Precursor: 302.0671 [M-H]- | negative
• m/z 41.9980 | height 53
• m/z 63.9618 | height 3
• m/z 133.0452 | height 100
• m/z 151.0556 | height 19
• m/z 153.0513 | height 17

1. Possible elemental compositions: C13H15F2NO3S (+1.0 ppm), C13H13ClF3N3 (-2.1 ppm), C8H19ClN3O5P (-2.3 ppm), C9H14FN7S2 (+2.5 ppm), C10H22ClNO3S2 (+4.7 ppm); 25 CHNOPSFCl formulas within 5 ppm
2. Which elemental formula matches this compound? C13H15F2NO3S
3. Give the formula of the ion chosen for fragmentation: C13H14F2NO3S-
4. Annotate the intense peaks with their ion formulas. 63.9618 O2S-; 41.9980 CNO-
5. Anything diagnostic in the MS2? 41.9980 = cyanate
6. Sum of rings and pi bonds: 6
7. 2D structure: CCCS(=O)(=O)NC(=O)c1cc(C2CC2)c(F)cc1F
8. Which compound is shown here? 5-Cyclopropyl-2,4-difluoro-N-(propylsulfonyl)benzamide
9. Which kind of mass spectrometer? Orbitrap ID-X
10. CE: NCE 60%
